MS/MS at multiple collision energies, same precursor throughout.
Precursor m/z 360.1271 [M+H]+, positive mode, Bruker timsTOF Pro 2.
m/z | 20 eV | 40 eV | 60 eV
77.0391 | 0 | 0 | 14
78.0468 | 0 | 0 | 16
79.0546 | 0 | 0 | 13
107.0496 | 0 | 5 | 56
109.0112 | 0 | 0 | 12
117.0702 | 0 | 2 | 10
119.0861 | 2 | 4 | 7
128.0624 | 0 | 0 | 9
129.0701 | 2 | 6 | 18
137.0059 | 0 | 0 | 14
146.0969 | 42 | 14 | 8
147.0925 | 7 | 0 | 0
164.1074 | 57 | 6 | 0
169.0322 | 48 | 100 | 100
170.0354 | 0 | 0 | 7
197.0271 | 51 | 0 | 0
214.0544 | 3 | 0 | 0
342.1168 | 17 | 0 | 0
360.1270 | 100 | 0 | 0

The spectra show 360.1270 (C19H22NO4S+) as the strongest signal at low energy, with 169.0322 (C8H9O2S+) taking its place at high energy.
fragments	342.1168 C19H20NO3S+, 197.0271 C9H9O3S+, 169.0322 C8H9O2S+, 164.1074 C10H14NO+, 146.0969 C10H12N+, 137.0059 C7H5OS+, 129.0701 C10H9+, 109.0112 C6H5S+
formula	C19H21NO4S
smiles	CS(=O)(=O)c1ccccc1CC(=O)N1CCc2ccccc2C1CO
